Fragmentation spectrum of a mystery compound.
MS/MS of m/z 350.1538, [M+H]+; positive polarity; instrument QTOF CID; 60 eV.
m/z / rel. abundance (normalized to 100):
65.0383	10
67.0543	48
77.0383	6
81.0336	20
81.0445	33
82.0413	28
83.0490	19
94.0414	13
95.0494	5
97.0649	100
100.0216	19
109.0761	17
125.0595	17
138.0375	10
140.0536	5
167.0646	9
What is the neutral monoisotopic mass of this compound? 349.1460. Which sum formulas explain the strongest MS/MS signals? 125.0595 C7H9O2+; 109.0761 C6H9N2+; 100.0216 C4H6NS+; 97.0649 C6H9O+; 83.0490 C5H7O+; 81.0336 C5H5O+; 67.0543 C5H7+; 65.0383 C5H5+. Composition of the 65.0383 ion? C5H5+. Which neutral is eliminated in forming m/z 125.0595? C10H15N3OS. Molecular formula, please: C17H23N3O3S. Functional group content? amide, methoxy, tertiary amine, pyrrolidine, furan, thiazole. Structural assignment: COCc1ccc(CN2CCC(NC(C)=O)(c3nc(C)cs3)C2)o1.
